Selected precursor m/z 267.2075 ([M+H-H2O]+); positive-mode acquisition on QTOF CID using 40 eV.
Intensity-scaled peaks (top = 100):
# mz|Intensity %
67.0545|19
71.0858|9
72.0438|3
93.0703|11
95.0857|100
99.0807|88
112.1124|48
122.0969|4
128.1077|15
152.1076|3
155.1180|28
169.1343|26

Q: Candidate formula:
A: C15H28N2O3
Q: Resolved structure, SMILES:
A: CC(C)(C)CC(=O)NCC(=O)NC1CCCCC1CO
